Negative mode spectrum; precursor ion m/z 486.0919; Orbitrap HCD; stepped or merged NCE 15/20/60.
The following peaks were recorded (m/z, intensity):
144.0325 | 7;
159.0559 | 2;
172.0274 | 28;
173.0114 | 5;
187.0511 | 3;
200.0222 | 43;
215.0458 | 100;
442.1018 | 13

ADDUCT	[M-H]-
FORMULA	C23H16F3N3O6
SMILES	Cn1c(=O)oc2cc(-n3cc(C(=O)O)c(=O)n(C4CCc5c4cccc5C(F)(F)F)c3=O)ccc21
NAME	Fulacimstat
